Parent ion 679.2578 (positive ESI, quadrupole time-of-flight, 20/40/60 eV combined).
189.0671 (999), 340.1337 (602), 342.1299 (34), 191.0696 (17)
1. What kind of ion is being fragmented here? [2M+H]+
2. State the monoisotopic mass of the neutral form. 339.1253
3. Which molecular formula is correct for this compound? C15H21N3O4S
4. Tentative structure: N(C)(CCS(=O)(=O)CC)C(=O)c1ccc2[nH]c(=O)n(CC)c2c1
5. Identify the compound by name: N-[2-(ethanesulfonyl)ethyl]-3-ethyl-N-methyl-2-oxo-2,3-dihydro-1H-1,3-benzodiazole-5-carboxamide
